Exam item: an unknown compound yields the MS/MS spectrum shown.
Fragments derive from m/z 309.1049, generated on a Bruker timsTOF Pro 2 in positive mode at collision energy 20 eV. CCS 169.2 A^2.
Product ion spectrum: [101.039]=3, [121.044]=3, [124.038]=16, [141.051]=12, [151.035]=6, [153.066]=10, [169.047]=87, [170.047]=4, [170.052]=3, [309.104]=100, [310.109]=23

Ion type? [M+H-H2O]+. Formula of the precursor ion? C15H15F2N2O3+. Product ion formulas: 169.047 C9H7F2O+; 151.035 C9H5F2+; 141.051 C8H7F2+; 124.038 C6H6NO2+. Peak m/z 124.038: C6H6NO2+. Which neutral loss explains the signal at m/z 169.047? C6H8N2O2. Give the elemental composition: C15H16F2N2O4. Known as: N-[3-(3,4-difluorophenoxy)-2-hydroxypropyl]-2-(5-methyl-1,2-oxazol-3-yl)acetamide. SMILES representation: C(C(=O)NCC(O)COc1ccc(F)c(F)c1)c1cc(C)on1.
